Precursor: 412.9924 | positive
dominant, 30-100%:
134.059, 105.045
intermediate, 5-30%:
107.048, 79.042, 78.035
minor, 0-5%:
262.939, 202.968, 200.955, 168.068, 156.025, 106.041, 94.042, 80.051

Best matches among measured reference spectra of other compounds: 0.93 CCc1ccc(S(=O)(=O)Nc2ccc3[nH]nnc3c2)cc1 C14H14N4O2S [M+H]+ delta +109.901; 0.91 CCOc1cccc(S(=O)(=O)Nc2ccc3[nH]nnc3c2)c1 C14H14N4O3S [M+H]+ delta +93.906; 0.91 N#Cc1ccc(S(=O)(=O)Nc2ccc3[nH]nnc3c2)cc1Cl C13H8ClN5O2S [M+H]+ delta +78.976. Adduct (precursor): [M+H]+. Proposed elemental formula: C14H13BrN4O4S. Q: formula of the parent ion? C14H14BrN4O4S+. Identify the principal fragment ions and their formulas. 262.939 C8H8BrO3S+; 107.048 C7H7O+. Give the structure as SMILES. COc1cc(Br)c(S(=O)(=O)Nc2ccc3[nH]nnc3c2)cc1OC. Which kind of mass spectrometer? Bruker timsTOF Pro 2. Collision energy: 60 eV. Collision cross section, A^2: 189.8.
